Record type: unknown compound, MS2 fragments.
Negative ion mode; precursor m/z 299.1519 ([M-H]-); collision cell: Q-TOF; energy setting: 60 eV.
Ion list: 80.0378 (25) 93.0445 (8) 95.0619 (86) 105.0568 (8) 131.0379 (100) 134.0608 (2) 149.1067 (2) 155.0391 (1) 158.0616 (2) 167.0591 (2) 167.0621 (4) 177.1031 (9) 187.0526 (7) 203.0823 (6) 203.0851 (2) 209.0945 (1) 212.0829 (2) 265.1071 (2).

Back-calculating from [M-H]-, 299.1519 + 1.0073 yields a neutral mass of 300.1592 Da.
Only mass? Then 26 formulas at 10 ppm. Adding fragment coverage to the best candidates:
C9H20N10S -0.5 ppm, 96%
C16H20N4O2 +1.8 ppm, 99%
C13H21FN4O3 -2.0 ppm, 96%
C14H25N2O3P -3.7 ppm, 96%
C9H17FN10O +7.0 ppm, 96%
Given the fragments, C16H20N4O2 is the most plausible formula (+1.8 ppm; RDBE 9).
The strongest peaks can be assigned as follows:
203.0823 C11H11N2O2-, loss of C5H8N2
187.0526 C10H7N2O2-, loss of C6H12N2
177.1031 C10H13N2O-, loss of C6H6N2O
105.0568 C7H7N-, loss of C9H12N3O2
95.0619 C5H7N2-, loss of C11H12N2O2
93.0445 C5H5N2-, loss of C11H14N2O2
80.0378 C4H4N2-, loss of C12H15N2O2
Substructures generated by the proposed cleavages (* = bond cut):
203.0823 *C(=O)Nc1cc(C(=O)N(C)C)ccc1C
177.1031 *Nc1cc(C(=O)N(C)C)ccc1C
105.0568 *Nc1cc(*)ccc1C
95.0619 *c1cnn(C)c1C
Thus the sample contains N-[5-(dimethylcarbamoyl)-2-methylphenyl]-1,5-dimethyl-1H-pyrazole-4-carboxamide (C16H20N4O2), drawn as Cc1ccc(C(=O)N(C)C)cc1NC(=O)c1cnn(C)c1C.
